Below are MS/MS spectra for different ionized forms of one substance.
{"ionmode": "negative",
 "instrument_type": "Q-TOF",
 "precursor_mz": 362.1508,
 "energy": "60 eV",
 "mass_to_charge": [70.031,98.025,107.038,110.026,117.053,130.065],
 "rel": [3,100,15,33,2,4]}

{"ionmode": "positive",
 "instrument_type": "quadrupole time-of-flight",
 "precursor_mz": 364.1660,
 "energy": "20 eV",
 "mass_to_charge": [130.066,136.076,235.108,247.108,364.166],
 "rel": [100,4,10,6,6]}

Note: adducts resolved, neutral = 363.1581 from 362.1508 as [M-H]-, 363.1587 from 364.1660 as [M+H]+.
Formula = C21H21N3O3
Fragments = from the [M-H]- precursor, 130.065 C9H8N-, 110.026 C5H4NO2-, 107.038 C6H5NO-, 98.025 C4H4NO2-, 70.031 C3H4NO-
Name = N-[(1H-indol-2-yl)methyl]-1-(2-methoxyphenyl)-5-oxopyrrolidine-3-carboxamide
Smiles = COc1ccccc1N1CC(C(=O)NCc2cc3ccccc3[nH]2)CC1=O
